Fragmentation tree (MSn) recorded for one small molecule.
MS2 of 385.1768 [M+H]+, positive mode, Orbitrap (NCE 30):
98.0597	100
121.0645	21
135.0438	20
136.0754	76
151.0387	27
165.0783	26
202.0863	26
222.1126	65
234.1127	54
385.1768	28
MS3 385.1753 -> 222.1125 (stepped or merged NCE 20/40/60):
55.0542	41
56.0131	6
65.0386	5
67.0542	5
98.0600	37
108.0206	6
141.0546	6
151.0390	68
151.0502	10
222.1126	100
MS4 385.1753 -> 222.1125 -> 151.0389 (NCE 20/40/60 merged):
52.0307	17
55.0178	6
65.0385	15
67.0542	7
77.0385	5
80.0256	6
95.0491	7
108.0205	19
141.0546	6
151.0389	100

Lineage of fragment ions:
C21H25N2O5+ -(C9H9NO2)-> C12H16NO3+ -(C4H9N)-> C8H7O3+
{"formula": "C21H24N2O5", "smiles": "C1CCCN1C(=O)c1ccc(OCC(=O)Nc2ccc(OC)cc2)c(OC)c1"}
